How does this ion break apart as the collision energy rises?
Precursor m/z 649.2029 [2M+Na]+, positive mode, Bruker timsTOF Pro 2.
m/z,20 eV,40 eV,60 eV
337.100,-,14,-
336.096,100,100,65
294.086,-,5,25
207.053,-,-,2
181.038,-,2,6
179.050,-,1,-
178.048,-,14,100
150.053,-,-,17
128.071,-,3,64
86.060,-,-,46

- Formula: C16H15N3O4
- Top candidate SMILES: CC(=O)N1CC(O)CC1c1nc(-c2cc3ccccc3o2)no1
- What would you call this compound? 1-[(2R,4R)-2-[3-(1-benzofuran-2-yl)-1,2,4-oxadiazol-5-yl]-4-hydroxypyrrolidin-1-yl]ethan-1-one
